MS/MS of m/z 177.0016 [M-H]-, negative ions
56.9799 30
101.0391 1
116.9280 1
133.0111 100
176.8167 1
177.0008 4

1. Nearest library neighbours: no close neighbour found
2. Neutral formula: C9H6O2S
3. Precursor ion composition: C9H5O2S-
4. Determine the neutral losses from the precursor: CO2 (carbon dioxide) to 133.0111
5. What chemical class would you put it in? Organoheterocyclic compounds > Benzothiophenes > 1-benzothiophenes
6. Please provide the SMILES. O=C(O)c1cc2ccccc2s1
7. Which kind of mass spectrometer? Orbitrap ID-X
8. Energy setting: merged NCE 15/20/60
